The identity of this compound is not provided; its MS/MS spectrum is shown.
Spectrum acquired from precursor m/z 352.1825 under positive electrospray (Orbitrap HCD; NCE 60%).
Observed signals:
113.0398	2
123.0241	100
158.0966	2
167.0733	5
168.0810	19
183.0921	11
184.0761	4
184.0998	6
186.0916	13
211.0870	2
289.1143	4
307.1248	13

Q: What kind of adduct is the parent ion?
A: [M+H]+
Q: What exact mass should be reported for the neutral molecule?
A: 351.1747
Q: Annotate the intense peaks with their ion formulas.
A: 307.1248 C19H16FN2O+; 184.0998 C12H12N2+; 183.0921 C12H11N2+; 168.0810 C12H10N+; 123.0241 C7H4FO+
Q: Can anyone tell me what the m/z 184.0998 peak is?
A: C12H12N2+
Q: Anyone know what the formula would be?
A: C21H22FN3O
Q: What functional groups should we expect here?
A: amide; tertiary amine; benzene ring; indole; aryl fluoride
Q: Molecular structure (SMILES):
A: CN(C)C1CCc2[nH]c3ccc(NC(=O)c4ccc(F)cc4)cc3c2C1
